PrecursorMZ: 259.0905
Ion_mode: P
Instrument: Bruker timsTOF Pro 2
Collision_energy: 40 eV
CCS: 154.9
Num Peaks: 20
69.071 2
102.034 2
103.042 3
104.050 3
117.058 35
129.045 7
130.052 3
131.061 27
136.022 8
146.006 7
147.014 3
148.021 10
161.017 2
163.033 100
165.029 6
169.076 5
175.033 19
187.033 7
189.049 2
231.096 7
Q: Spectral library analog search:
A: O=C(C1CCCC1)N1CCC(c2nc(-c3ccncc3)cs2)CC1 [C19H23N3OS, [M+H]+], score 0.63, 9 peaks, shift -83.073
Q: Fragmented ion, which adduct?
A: [M+H-NH3]+
Q: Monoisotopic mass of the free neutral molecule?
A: 275.1092
Q: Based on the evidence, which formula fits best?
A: C14H17N3OS
Q: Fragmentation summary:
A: 231.096 C13H15N2S+; 175.033 C9H7N2S+; 163.033 C8H7N2S+; 146.006 C8H4NS+; 131.061 C8H7N2+
Q: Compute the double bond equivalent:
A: 8
Q: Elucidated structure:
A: c12ccccc1c(SC(CCCC)C(N)=O)nnc2
